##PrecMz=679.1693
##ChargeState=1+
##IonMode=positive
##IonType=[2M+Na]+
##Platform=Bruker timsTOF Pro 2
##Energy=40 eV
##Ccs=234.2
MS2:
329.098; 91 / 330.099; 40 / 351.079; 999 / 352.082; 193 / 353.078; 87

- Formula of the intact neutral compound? C14H17FN2O4S
- formula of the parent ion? C28H34F2N4NaO8S2+
